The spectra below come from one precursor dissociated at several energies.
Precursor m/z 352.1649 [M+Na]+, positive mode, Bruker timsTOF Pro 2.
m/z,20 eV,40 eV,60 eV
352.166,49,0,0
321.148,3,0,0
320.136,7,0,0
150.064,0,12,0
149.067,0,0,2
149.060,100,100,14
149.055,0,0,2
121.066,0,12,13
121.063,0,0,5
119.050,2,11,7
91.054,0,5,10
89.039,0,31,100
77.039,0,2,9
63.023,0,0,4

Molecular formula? C18H23N3O3
What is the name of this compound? 3-[4-(1,2,3,4,5,6-hexahydro-1-benzazocin-1-yl)-4-oxobutyl]imidazolidine-2,4-dione
Molecular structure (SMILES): c1ccc2c(c1)N(C(=O)CCCN1C(=O)CNC1=O)CCCCC2
